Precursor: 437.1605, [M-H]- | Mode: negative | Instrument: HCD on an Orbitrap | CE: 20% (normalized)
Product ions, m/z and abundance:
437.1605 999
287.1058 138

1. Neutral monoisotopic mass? 438.1692
2. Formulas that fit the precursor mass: C19H33ClFN2O2PS (+1.1 ppm), C20H26F4O6 (+2.8 ppm), C26H22N4O3 (-3.2 ppm), C17H24FN8O3P (-3.5 ppm); 106 CHNOPSFCl formulas within 5 ppm
3. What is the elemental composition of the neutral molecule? C26H22N4O3
4. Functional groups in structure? carboxylic acid; benzene ring; pyridine
5. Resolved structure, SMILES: c12cc(-c3c(C)noc3C)cnc1c(-c1ccc(C(=O)O)cc1)cn2C(C)c1ccccn1
